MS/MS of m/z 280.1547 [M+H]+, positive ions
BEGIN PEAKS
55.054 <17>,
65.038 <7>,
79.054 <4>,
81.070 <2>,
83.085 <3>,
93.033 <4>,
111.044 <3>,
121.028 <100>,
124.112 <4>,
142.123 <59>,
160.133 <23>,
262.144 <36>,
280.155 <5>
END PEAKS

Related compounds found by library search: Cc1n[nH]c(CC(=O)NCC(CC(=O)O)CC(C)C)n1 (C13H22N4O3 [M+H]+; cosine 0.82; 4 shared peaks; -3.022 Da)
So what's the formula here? C15H21NO4
Molecule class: Benzoic acids and derivatives
Substance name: Salcaprozic acid
What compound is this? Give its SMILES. O=C(O)CCCCCCCNC(=O)c1ccccc1O
Instrument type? Orbitrap ID-X
Which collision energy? NCE 15/20/60 merged
